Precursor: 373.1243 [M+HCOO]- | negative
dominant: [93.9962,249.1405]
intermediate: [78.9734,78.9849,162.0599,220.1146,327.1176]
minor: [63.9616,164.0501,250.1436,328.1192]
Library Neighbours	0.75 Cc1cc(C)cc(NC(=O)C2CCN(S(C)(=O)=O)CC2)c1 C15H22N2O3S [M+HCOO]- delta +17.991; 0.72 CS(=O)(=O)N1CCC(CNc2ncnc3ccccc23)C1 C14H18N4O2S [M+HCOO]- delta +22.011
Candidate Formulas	C23H17FO (-0.8 ppm), C15H21FN2O3S (+1.2 ppm), C13H23F3N2S2 (+1.9 ppm), C9H22FN6O2PS (+4.4 ppm); 60 CHNOPSFCl formulas within 10 ppm
Formula	C15H21FN2O3S
Fragments	327.1176 C15H20FN2O3S-; 249.1405 C14H18FN2O-; 93.9962 CH4NO2S-
Neutral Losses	CH2O2 (formic acid from the adduct) to 327.1176
Smiles	Cc1ccc(CNC(=O)C2CCN(S(C)(=O)=O)CC2)cc1F
Instrument	Bruker timsTOF Pro 2
Collision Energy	40 eV
Ccs	188.8
